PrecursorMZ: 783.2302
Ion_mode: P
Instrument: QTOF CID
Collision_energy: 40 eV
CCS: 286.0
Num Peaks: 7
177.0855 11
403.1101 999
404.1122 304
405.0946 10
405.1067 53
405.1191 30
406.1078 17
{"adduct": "[2M+Na]+", "formula": "C18H21FN2O4S", "smiles": "COc1ccc(OC)c(S(=O)(=O)N2CCN(c3ccc(F)cc3)CC2)c1"}
